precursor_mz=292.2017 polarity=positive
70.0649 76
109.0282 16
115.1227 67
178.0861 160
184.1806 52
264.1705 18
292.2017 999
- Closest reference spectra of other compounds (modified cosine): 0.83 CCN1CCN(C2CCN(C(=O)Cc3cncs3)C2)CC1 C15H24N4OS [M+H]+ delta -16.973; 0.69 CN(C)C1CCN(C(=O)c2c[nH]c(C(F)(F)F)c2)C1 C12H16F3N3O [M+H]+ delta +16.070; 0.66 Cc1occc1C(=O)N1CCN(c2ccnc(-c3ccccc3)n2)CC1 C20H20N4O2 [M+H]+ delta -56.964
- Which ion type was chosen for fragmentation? [M+H]+
- Which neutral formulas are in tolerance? C16H25N3O2 (-0.9 ppm), C11H26ClN7 (+2.1 ppm), C9H25N9S (-3.2 ppm), C9H22FN9O (+4.4 ppm), C13H26FN3O3 (-4.8 ppm)
- What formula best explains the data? C16H25N3O2
- Annotate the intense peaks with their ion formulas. 184.1806 C10H22N3+; 178.0861 C10H12NO2+; 115.1227 C6H15N2+; 70.0649 C4H8N+
- Which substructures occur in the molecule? amide; tertiary amine; piperazine; pyrrolidine; furan
- Enter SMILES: C1CN(CC)CCN1C1CCN(C(=O)Cc2ccco2)C1
- MS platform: Orbitrap ID-X
- Energy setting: NCE 20
